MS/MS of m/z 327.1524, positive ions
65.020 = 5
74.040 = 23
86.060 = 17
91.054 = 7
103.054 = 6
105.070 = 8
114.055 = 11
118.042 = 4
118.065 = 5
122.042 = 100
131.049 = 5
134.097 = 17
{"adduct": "[M+H]+", "neutral_mass": "326.1442", "formula": "C16H20F2N2O3", "smiles": "CCN1C(=O)COC(C(=O)N(C)CC(F)F)C1c1ccccc1", "name": "(2S,3R)-N-(2,2-difluoroethyl)-4-ethyl-N-methyl-5-oxo-3-phenylmorpholine-2-carboxamide", "instrument": "Bruker timsTOF Pro 2", "collision_energy": "40 eV", "ccs": "171.4"}
